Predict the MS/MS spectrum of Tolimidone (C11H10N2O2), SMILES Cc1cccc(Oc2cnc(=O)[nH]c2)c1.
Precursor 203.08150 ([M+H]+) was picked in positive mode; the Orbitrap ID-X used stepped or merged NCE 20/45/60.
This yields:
strong (>30%): 186.05505 203.08167
medium (5-30%): 91.05411 103.05413 105.06975 117.05719 158.06002 160.07567
